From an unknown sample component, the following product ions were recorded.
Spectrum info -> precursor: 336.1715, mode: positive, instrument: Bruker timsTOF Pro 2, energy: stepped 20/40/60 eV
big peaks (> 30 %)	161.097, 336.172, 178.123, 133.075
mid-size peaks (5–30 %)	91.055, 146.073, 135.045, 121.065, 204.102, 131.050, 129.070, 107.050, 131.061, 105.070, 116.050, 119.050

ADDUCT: [M+H]+
NEUTRAL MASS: 335.1634
FORMULA: C20H21N3O2
RDBE: 12
GROUPS: methoxy; urea; benzene ring; indole; pyrrolidine
SMILES: COc1cccc(C2CCCN2C(=O)Nc2ccc3[nH]ccc3c2)c1
